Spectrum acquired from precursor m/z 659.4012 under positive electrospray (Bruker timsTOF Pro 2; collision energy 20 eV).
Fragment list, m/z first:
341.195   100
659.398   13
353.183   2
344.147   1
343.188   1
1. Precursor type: [2M+Na]+
2. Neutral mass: 318.2056
3. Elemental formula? C17H26N4O2
4. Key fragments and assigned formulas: 341.195 C17H26N4NaO2+
